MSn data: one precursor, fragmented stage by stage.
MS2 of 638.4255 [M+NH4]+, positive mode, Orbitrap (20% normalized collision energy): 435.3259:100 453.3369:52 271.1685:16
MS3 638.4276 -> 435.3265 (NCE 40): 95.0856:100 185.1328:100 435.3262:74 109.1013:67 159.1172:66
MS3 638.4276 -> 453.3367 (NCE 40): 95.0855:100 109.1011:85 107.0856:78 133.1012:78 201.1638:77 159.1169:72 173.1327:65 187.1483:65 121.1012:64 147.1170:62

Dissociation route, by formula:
C35H60NO9+ -(C5H17NO7)-> C30H43O2+
C35H60NO9+ -(C5H15NO6)-> C30H45O3+
Question: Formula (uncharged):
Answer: C35H56O9
Question: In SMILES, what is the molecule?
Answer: CC(=CCCC(C)C1CC(O)C2(C)C3CCC4C(C)(C)C(OC5OCC(O)C(O)C5O)CCC45CC35CC(O)C12C)C(=O)O
